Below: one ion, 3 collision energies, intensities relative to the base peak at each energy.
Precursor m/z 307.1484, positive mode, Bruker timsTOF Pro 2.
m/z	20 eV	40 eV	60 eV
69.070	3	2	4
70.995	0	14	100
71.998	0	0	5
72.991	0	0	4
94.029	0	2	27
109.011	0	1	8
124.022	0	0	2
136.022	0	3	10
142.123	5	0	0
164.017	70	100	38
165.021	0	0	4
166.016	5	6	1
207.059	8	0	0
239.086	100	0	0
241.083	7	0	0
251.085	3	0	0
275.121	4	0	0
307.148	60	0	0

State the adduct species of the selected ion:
[M+H]+
What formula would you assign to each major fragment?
239.086 C11H15N2O2S+; 164.017 C8H6NOS+
Which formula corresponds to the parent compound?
C16H22N2O2S
Annotated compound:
(1-cyclopropylethyl)({[2-(furan-2-yl)-1,3-thiazol-4-yl]methyl})(2-methoxyethyl)amine
Structural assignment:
COCCN(Cc1csc(-c2ccco2)n1)C(C)C1CC1
